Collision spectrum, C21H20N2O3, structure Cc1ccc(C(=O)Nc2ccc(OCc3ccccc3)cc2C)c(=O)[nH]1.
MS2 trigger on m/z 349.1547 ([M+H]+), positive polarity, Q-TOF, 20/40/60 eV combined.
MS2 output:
strong [> 30 %]: 136.0400 [C7H6NO2+]
medium [5–30 %]: 80.0497 [C5H6N+] / 91.0544 [C7H7+] / 108.0449 [C6H6NO+] / 212.0942 [C13H12N2O+] / 240.0899 [C14H12N2O2+] / 331.1447 [C21H19N2O2+] / 349.1552 [C21H21N2O3+]
weak [≤ 5 %]: 183.0923 [C12H11N2+] / 211.0870 [C13H11N2O+]
CCS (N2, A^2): 191.1
